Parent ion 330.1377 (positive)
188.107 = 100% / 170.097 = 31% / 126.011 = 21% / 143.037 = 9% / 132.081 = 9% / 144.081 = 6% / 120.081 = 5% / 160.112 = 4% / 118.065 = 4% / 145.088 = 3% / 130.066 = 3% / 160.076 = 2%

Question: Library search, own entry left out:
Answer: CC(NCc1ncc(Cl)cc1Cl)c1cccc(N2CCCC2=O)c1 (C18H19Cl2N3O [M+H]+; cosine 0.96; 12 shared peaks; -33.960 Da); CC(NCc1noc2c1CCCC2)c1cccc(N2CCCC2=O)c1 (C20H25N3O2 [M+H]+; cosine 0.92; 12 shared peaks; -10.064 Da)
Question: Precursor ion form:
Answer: [M+H]+
Question: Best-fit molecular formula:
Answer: C18H20ClN3O
Question: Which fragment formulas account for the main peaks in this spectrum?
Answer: 188.107 C12H14NO+, 170.097 C12H12N+, 143.037 C6H8ClN2+, 132.081 C9H10N+, 126.011 C6H5ClN+
Question: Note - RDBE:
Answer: 10
Question: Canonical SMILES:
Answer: CC(NCc1ccc(Cl)cn1)c1cccc(N2CCCC2=O)c1
Question: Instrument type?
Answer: Bruker timsTOF Pro 2
Question: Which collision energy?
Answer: 40 eV
Question: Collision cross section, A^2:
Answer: 175.2
